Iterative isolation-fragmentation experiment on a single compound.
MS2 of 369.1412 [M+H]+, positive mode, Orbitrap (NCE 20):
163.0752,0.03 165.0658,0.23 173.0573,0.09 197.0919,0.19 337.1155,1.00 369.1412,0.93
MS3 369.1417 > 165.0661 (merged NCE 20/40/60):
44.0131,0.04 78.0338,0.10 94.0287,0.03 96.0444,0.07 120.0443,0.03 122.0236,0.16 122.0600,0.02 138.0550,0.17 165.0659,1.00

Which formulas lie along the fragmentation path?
C18H20F3N2O3+ -(C10H11F3O)-> C8H9N2O2+
Formula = C18H19F3N2O3
Smiles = COCCn1cc(C(=O)NC(C)c2cccc(C(F)(F)F)c2)ccc1=O
